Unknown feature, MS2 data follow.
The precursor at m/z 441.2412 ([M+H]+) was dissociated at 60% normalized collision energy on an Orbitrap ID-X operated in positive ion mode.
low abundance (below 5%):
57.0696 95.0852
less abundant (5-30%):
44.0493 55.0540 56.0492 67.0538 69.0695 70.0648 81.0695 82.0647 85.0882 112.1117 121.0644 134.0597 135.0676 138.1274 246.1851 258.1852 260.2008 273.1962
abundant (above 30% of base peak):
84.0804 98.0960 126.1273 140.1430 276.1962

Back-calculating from [M+H]+, 441.2412 - 1.0073 yields a neutral mass of 440.2339 Da.
formula_candidates=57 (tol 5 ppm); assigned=C22H36N2O5S; error=-1.3 ppm; rdbe=6
Key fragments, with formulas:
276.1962 C17H26NO2+, loss of C5H11NO3S
140.1430 C9H18N+, loss of C13H19NO5S
138.1274 C9H16N+, loss of C13H21NO5S
135.0676 C8H9NO+, loss of C14H28NO4S
126.1273 C8H16N+, loss of C14H21NO5S
112.1117 C7H14N+, loss of C15H23NO5S
98.0960 C6H12N+, loss of C16H25NO5S
84.0804 C5H10N+, loss of C17H27NO5S; tetrahydropyridinium (piperidine type)
56.0492 C3H6N+, loss of C19H31NO5S
Pieces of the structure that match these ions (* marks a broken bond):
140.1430 *CCCCC1CCNCC1
138.1274 *CCCCC1CCNCC1
126.1273 *CCCC1CCNCC1
112.1117 *CCC1CCNCC1
It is tirofiban, C22H36N2O5S; SMILES string CCCCS(=O)(=O)NC(Cc1ccc(OCCCCC2CCNCC2)cc1)C(=O)O.
Stereochemical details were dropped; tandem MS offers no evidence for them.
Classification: Carboxylic acids and derivatives / Amino acids, peptides, and analogues
